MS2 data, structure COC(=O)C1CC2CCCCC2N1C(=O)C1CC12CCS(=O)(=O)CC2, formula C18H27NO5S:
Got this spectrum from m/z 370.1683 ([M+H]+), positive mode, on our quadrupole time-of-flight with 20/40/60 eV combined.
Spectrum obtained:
Abundant (above 30% of base peak): 370.169 [C18H28NO5S+],310.148 [C16H24NO3S+],184.134 [C10H18NO2+],124.112 [C8H14N+],93.071 [C7H9+],91.055 [C7H7+]. Less abundant (5-30%): 352.158 [C18H26NO4S+],338.143 [C17H24NO4S+],159.048 [C7H11O2S+],88.040 [C3H6NO2+],81.071 [C6H9+],77.039 [C6H5+]. Low abundance (below 5%): 187.043 [C8H11O3S+],107.086 [C8H11+],79.055 [C6H7+].
CCS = 185.5
